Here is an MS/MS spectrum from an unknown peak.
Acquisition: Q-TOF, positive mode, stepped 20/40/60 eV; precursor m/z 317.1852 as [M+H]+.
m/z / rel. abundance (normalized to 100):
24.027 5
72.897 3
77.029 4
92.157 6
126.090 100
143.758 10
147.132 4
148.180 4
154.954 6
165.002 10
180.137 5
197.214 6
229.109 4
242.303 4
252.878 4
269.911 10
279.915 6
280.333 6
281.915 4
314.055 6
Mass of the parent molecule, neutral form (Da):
316.1787
Elemental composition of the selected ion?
C18H25N2O3+
Which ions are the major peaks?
229.109 C14H15NO2+; 126.090 C7H12NO+
m/z 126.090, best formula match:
C7H12NO+
Neutral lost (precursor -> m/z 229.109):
C4H10NO
Molecular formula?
C18H24N2O3
How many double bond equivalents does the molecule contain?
8
Q: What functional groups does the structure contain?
amide; lactam; benzene ring
SMILES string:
CCC(C(=O)Nc1ccc(OCC2CC2)cc1)N1CCCC1=O
Identify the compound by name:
N-[4-(cyclopropylmethoxy)phenyl]-2-(2-oxopyrrolidin-1-yl)butanamide
